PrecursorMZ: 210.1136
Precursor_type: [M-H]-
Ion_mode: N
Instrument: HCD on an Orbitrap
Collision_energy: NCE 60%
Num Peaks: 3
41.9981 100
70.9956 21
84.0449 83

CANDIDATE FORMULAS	C11H17NO3 (+0.2 ppm), C9H19F2NS (+1.2 ppm), C6H18ClN5O (+4.2 ppm)
FORMULA	C11H17NO3
DIAGNOSTIC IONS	41.9981 = cyanate
SMILES	C(=O)(O)C1CCC(NC(=O)C2CC2)CC1
NAME	4-cyclopropaneamidocyclohexane-1-carboxylic acid
